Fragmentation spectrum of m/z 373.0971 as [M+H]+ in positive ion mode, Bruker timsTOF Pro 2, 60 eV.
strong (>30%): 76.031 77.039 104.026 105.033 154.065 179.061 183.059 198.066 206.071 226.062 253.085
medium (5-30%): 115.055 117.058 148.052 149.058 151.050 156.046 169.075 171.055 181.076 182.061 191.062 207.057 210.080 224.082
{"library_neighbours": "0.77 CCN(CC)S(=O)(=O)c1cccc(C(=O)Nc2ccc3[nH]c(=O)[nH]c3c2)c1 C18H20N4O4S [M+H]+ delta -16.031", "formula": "C17H16N4O4S", "fragments": "224.082 C13H10N3O+; 206.071 C13H8N3+; 183.059 C8H11N2OS+; 105.033 C7H5O+; 77.039 C6H5+; 76.031 C6H4+", "diagnostic_ions": "105.033 = benzoyl; 77.039 = phenyl", "groups": "amide, sulfonamide, benzene ring, imidazole", "smiles": "O=C(Nc1ccc2[nH]c(=O)[nH]c2c1)c1cccc(S(=O)(=O)NC2CC2)c1", "name": "3-(cyclopropylsulfamoyl)-N-(2-oxo-2,3-dihydro-1H-1,3-benzodiazol-5-yl)benzamide"}
